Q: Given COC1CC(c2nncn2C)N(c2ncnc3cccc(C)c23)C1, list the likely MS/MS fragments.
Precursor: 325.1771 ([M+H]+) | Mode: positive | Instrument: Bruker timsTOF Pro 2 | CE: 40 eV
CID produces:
medium, 5–30 %: 110.0717 [C5H8N3+],134.0716 [C7H8N3+],143.0608 [C9H7N2+],158.0719 [C9H8N3+],166.0980 [C8H12N3O+],170.0717 [C10H8N3+],174.0788,189.1028,198.1018 [C12H12N3+],200.0823 [C11H10N3O+],201.0896
tall, > 30 %: 172.0872 [C10H10N3+],184.0871 [C11H10N3+],210.1029 [C13H12N3+],216.1135 [C12H14N3O+],242.1290 [C14H16N3O+]
Ion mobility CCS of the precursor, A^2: 175.5
